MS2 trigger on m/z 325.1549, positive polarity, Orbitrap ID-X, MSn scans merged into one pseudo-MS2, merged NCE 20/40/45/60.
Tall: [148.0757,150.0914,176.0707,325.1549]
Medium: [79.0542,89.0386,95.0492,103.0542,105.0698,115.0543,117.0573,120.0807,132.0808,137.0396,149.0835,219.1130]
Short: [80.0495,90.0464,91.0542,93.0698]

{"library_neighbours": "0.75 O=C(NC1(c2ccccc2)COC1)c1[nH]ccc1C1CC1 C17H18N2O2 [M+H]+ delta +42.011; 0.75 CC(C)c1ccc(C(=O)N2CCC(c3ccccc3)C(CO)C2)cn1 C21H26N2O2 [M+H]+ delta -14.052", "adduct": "[M+H]+", "neutral_mass": "324.1474", "formula": "C19H20N2O3", "fragments": "219.1130 C12H15N2O2+, 176.0707 C10H10NO2+, 150.0914 C9H12NO+, 148.0757 C9H10NO+, 120.0807 C8H10N+", "smiles": "c1(=O)cc(C(=O)N2CCOc3ccccc3C2)c2c([nH]1)CCCC2"}
